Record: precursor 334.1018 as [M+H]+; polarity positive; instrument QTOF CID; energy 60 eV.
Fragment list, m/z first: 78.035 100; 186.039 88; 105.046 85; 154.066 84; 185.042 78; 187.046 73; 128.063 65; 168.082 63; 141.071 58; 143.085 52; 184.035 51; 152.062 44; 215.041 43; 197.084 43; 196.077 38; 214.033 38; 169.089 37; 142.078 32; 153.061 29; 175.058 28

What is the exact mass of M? 333.0936. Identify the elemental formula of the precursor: C19H16N3OS+. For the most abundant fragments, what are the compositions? 78.035 C5H4N+. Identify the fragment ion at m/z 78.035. C5H4N+. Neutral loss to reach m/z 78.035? C14H12N2OS. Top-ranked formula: C19H15N3OS. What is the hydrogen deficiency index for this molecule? 14. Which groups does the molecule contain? benzene ring; pyridine; thiophene; pyrimidine. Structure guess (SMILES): Cc1ccc(-c2c(C)sc3nc(-c4ccccn4)[nH]c(=O)c23)cc1.
